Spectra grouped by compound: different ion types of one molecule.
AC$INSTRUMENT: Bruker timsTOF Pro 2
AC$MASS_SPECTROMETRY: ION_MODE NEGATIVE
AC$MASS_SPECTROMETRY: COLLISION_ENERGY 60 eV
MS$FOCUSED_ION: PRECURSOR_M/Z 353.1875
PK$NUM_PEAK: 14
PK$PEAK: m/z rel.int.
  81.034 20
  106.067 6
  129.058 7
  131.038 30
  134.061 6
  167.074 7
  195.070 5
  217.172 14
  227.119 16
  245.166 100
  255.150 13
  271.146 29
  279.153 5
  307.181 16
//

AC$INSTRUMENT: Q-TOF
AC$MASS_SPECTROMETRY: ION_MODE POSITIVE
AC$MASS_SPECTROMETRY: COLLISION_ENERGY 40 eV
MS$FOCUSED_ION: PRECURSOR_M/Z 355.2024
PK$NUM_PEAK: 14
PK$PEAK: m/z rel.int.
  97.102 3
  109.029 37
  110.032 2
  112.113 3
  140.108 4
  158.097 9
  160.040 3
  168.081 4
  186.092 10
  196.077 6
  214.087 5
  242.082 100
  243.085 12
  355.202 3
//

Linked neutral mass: 354.1948 from 353.1875 as [M-H]-, 354.1951 from 355.2024 as [M+H]+
Molecular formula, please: C21H26N2O3
Peak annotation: from the [M+H]+ precursor, 242.082 C14H12NO3+; 196.077 C13H10NO+; 186.092 C12H12NO+; 158.097 C11H12N+; 109.029 C6H5O2+
Putative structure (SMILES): Cc1ccc(C(=O)N2CC(C)CC(C)C2)cc1NC(=O)c1ccoc1C
What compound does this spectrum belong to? N-[5-(3,5-dimethylpiperidine-1-carbonyl)-2-methylphenyl]-2-methylfuran-3-carboxamide
